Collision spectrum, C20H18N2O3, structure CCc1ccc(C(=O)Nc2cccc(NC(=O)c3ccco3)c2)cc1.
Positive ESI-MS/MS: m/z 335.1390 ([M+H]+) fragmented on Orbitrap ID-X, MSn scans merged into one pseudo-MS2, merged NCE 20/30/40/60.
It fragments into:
51.023 = 4 = C4H3+
69.033 = 3 = C4H5O+
77.038 = 9 = C6H5+
79.054 = 20 = C6H7+
90.034 = 3 = C6H4N+
95.013 = 7 = C5H3O2+
95.049 = 12
103.054 = 11 = C8H7+
105.045 = 4 = C6H5N2+
105.070 = 10 = C8H9+
107.085 = 5 = C8H11+
123.080 = 8
133.065 = 100 = C9H9O+
133.076 = 15
161.034 = 6 = C8H5N2O2+
229.061 = 9 = C12H9N2O3+
267.113 = 14 = C16H15N2O2+
317.129 = 18 = C20H17N2O2+
335.139 = 83 = C20H19N2O3+
